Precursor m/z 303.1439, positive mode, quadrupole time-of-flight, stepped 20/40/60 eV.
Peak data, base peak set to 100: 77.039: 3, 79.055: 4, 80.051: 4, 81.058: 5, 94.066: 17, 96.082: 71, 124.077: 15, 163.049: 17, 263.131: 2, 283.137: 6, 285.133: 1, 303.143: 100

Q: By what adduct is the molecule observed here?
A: [M+H]+
Q: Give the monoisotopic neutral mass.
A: 302.1354
Q: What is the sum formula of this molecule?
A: C13H17F3N4O
Q: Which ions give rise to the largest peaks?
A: 283.137 C13H17F2N4O+, 163.049 C6H6F3N2+, 124.077 C7H10NO+, 96.082 C6H10N+
Q: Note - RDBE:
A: 6
Q: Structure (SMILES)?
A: C(=O)(NCc1cc(C(F)(F)F)nn1C)C12CCC1CNC2
